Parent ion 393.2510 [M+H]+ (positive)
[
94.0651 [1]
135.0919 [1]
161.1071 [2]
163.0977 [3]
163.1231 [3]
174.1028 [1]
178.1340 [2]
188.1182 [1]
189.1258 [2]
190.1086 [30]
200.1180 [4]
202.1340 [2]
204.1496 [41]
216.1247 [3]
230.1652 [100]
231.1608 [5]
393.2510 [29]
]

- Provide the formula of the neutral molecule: C21H28N8
- Give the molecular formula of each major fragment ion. 230.1652 C14H20N3+; 204.1496 C12H18N3+; 190.1086 C9H12N5+
- Functional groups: piperazine; pyrimidine
- Identify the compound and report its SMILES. CCc1c(C)nc(C2CC2)nc1N1CCN(c2c(C)c(C)nc3ncnn23)CC1
- Which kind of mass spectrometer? Orbitrap ID-X
- Which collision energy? 45% (normalized)
